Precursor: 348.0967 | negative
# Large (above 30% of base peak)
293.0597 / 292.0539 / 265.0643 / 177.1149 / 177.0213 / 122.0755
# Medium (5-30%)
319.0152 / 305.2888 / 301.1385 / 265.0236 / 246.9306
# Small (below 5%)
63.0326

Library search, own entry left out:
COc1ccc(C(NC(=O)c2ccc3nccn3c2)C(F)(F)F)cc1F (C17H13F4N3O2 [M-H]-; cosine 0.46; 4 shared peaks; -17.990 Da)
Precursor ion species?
[M-H]-
Formula:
C17H14F3N3O2
Parent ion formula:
C17H13F3N3O2-
Assigned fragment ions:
293.0597 C16H8FN3O2-
What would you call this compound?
N-[2,2,2-trifluoro-1-(4-methoxyphenyl)ethyl]imidazo[1,2-a]pyridine-6-carboxamide
Predicted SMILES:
COc1ccc(C(NC(=O)c2ccc3nccn3c2)C(F)(F)F)cc1
Which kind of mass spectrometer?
Bruker timsTOF Pro 2
Which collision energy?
60 eV
Collision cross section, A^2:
188.4
